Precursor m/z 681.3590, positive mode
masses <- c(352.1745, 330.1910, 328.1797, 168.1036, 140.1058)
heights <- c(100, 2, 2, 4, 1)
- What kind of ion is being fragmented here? [2M+Na]+
- Formula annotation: C17H23N5O2
- MS2 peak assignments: 352.1745 C17H23N5NaO2+
- Identify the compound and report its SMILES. CC(C)c1noc(C23CCCC2CN(C(=O)c2cnn(C)c2)C3)n1
- Instrument: Bruker timsTOF Pro 2
- Energy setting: 40 eV
- CCS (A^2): 259.9
